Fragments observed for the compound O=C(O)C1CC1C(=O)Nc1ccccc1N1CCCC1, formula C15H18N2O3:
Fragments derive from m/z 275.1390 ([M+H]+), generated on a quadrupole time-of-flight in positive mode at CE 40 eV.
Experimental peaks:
- major (above 30% of base peak): 113.024 119.061 157.077 161.108 162.116 163.124 169.076 171.092
Collision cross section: 166.5
